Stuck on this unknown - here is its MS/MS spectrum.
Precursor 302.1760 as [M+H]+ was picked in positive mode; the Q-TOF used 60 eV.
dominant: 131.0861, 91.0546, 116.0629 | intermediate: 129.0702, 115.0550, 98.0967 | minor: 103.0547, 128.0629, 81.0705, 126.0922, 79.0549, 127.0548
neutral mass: 301.1678
fragments: 131.0861 C10H11+, 129.0702 C10H9+, 128.0629 C10H8+, 116.0629 C9H8+, 115.0550 C9H7+, 103.0547 C8H7+, 98.0967 C6H12N+, 91.0546 C7H7+
formula: C18H23NO3
groups: carboxylic acid, amide, benzene ring, piperidine
smiles: CC1CCC(C(=O)O)CN1C(=O)Cc1ccc2c(c1)CCC2
